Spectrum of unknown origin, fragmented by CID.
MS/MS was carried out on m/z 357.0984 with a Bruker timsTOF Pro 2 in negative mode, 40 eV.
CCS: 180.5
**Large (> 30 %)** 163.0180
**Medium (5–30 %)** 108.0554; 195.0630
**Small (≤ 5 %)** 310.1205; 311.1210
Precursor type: [M-H]-
Mass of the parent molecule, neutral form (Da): 358.1053
Determine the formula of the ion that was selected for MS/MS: C15H13F4N4O2-
Formula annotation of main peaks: 163.0180 C7H3F4-; 108.0554 C5H6N3-
Peak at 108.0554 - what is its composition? C5H6N3-
Anyone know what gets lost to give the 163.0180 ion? C8H10N4O2
Which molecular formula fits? C15H14F4N4O2
Total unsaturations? 9
Anyone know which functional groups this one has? amide; benzene ring; trifluoromethyl; aryl fluoride
Structural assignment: O=C(NCC1CCOC1c1ncn[nH]1)c1ccc(F)cc1C(F)(F)F
Identify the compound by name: 4-fluoro-N-{[(2S,3S)-2-(1H-1,2,4-triazol-5-yl)oxolan-3-yl]methyl}-2-(trifluoromethyl)benzamide
